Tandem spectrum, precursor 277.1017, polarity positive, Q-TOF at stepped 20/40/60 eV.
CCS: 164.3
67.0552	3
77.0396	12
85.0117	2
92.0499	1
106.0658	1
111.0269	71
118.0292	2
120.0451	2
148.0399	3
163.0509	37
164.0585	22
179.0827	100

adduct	[M+H]+
candidate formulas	C14H16N2O2S (+4.3 ppm), C10H16N2O7 (-4.8 ppm), C16H14F2O2 (-6.4 ppm), C7H19ClFN4O2P (+9.4 ppm); 39 CHNOPSFCl formulas within 10 ppm
formula	C14H16N2O2S
smiles	COc1ccc(C(N)=O)cc1NCCc1cccs1
